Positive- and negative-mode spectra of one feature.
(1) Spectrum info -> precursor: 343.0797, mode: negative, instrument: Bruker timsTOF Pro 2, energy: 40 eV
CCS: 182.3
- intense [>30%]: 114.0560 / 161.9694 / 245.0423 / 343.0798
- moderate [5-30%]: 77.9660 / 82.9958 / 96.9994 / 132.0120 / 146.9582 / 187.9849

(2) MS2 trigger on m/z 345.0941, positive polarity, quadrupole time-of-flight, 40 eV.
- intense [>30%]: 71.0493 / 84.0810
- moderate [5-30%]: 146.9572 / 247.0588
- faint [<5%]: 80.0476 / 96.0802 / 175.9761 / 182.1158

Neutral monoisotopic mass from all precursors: 344.0870 from 343.0797 as [M-H]-, 344.0868 from 345.0941 as [M+H]+.
FORMULA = C14H20N2O4S2
FRAGMENTS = from the [M+H]+ precursor, 247.0588 C9H15N2O2S2+, 146.9572 C4H3O2S2+, 84.0810 C5H10N+, 71.0493 C4H7O+
SMILES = O=C(C1CCCO1)N1CCC(NS(=O)(=O)c2cccs2)CC1
